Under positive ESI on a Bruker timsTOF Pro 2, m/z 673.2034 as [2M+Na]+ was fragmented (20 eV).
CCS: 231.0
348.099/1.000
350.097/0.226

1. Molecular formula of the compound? C16H20ClNO4
